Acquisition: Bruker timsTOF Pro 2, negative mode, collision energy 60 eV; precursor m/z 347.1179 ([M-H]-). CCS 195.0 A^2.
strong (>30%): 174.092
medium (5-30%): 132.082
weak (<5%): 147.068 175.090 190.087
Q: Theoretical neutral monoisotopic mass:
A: 348.1256
Q: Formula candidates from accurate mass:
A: C16H20N4O3S (-1.2 ppm), C10H21N8O2PS (+1.7 ppm), C17H26Cl2O3 (-2.1 ppm), C14H17FN8S (-8.4 ppm); 90 CHNOPSFCl formulas within 10 ppm
Q: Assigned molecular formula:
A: C16H20N4O3S
Q: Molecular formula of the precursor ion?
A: C16H19N4O3S-
Q: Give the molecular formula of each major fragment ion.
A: 174.092 C11H12NO-; 132.082 C9H10N-
Q: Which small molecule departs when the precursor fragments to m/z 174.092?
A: C5H7N3O2S
Q: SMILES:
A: CC(=O)N1c2ccc(S(=O)(=O)Nc3c(C)n[nH]c3C)cc2CC1C
